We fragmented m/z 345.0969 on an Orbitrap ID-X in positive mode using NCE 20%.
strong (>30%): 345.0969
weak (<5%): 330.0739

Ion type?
[M+H]+
exact_mass_neutral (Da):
344.0896
Candidate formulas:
C18H16O7 (+0.1 ppm), C10H19F2N4O3PS (+3.7 ppm), C12H25O5PS2 (+4.4 ppm); 49 CHNOPSFCl formulas within 5 ppm
Which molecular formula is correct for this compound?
C18H16O7
Chemical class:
Phenylpropanoids and polyketides > Flavonoids > O-methylated flavonoids
Identify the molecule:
Eupatorin
Structure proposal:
COc1ccc(-c2cc(=O)c3c(O)c(OC)c(OC)cc3o2)cc1O
Taxonomic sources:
Salvia plebeia, Orthosiphon grandiflorus, Orthosiphon aristatus, Merrillia caloxylon, among others
